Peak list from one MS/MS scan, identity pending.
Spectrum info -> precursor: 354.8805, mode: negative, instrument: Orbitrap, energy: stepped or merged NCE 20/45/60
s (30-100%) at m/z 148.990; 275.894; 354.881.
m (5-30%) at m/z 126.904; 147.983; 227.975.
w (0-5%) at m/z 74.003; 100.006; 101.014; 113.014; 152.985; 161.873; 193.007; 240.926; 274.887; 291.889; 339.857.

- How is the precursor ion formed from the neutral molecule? [M-H]-
- Give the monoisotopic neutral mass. 355.8883
- Annotated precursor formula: C8H5ClIN2O2S-
- Key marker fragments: 126.904 = iodide
- Formula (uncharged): C8H6ClIN2O2S
- Can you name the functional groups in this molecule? sulfone, benzene ring, imidazole, aryl chloride
- Predicted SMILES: CS(=O)(=O)c1nc2cc(I)c(Cl)cc2[nH]1
